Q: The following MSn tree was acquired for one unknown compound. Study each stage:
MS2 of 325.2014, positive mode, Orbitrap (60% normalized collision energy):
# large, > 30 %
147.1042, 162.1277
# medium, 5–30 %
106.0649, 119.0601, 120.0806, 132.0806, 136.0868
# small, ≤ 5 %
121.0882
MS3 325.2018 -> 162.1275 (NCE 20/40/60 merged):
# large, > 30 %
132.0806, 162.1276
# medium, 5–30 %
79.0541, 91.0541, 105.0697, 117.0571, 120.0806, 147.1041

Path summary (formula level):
C19H25N4O+ -(C8H9N3O)-> C11H16N+
Which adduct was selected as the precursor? [M+H]+. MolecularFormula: C19H24N4O. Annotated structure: CCC(Nc1ccc(C)cc1C)C(=O)NN=Cc1cccc(C)n1. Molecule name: 2-(2,4-dimethylanilino)-N'-[(6-methyl-2-pyridinyl)methylene]butanohydrazide.
